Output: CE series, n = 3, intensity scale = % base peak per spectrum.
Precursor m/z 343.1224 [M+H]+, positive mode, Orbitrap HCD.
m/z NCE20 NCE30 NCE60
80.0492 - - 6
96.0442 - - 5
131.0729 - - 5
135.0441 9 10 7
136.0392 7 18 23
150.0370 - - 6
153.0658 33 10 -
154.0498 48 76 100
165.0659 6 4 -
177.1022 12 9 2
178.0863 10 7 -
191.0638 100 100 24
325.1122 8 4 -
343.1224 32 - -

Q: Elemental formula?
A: C17H18N4O2S
Q: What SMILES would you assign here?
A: Cn1cc(-c2ccc(CCNC(=O)c3cccn(C)c3=O)s2)cn1
Q: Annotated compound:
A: 1-methyl-N-{2-[5-(1-methyl-1H-pyrazol-4-yl)thiophen-2-yl]ethyl}-2-oxo-1,2-dihydropyridine-3-carboxamide
